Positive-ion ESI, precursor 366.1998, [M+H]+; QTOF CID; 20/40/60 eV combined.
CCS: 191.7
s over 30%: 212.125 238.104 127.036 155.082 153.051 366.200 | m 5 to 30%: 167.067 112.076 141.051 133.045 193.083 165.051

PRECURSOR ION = C19H26F2N3O2+
FRAGMENTS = 238.104 C13H14F2NO+, 212.125 C12H16F2N+, 127.036 C7H5F2+
FORMULA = C19H25F2N3O2
RDBE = 8
GROUPS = lactam; urea; benzene ring; piperidine; aryl fluoride
SMILES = CC1(CNC(=O)N2CCC(Cc3cc(F)cc(F)c3)CC2)CCC(=O)N1
